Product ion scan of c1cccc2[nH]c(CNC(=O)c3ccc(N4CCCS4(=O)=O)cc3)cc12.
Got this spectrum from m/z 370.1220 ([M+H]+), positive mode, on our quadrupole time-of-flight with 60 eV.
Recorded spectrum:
(130.0658, 1.000) (C9H8N+); (132.0449, 0.102) (C8H6NO+); (103.0551, 0.092) (C8H7+); (224.0385, 0.060) (C10H10NO3S+); (77.0400, 0.040) (C6H5+); (128.0501, 0.028) (C9H6N+); (104.0515, 0.025)
